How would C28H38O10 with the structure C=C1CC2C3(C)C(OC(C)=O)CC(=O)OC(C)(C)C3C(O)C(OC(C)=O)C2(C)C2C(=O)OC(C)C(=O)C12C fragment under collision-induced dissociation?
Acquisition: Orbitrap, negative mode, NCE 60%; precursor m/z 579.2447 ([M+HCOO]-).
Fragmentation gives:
strong (>30%): 59.013 [C2H3O2-]
medium (5-30%): 44.998 [CHO2-] 187.076 [C12H11O2-] 343.189
